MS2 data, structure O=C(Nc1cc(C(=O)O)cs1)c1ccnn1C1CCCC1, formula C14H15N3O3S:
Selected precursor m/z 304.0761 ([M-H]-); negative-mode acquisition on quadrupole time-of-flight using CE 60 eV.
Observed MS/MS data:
<moz>65.999 67.031 80.981 96.999 98.006 108.082 134.035 202.101</moz>
<rel_int>23 74 100 8 5 30 7 8</rel_int>
<ion>"" "C3H3N2-" "C4HS-" "C4H3NS-" "C4H4NS-" "" "C6H4N3O-" ""</ion>
